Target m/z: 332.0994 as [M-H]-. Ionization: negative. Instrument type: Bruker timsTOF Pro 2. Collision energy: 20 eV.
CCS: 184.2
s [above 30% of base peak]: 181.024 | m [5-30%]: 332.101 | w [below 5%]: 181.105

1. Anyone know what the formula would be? C15H16FN5OS
2. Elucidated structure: Cc1cc2sc(NC(=O)NCCc3ccn(C)n3)nc2cc1F
3. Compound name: 3-(5-fluoro-6-methyl-1,3-benzothiazol-2-yl)-1-[2-(1-methyl-1H-pyrazol-3-yl)ethyl]urea
